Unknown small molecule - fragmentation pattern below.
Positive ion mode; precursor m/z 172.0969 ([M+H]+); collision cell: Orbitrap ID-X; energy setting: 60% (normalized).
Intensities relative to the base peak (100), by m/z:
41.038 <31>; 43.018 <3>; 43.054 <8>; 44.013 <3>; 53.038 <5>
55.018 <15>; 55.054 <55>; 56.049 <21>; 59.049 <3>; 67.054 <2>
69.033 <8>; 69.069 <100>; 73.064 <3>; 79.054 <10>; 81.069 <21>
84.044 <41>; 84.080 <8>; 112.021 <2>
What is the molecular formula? C8H13NO3. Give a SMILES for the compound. C1(=O)CC(C(=O)O)(C(C)C)CN1.
